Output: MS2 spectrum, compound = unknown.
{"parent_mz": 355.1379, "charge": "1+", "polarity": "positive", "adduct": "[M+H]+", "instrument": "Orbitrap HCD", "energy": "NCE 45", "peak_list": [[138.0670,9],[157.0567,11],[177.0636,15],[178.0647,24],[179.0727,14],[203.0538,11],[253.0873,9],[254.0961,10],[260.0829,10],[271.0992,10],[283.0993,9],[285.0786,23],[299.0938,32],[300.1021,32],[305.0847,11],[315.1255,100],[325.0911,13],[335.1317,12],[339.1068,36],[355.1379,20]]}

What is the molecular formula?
C16H17F3N4O2
Q: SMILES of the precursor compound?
COc1ccc(Nc2ncc(C(F)(F)F)c(NC3CC3)n2)cc1OC
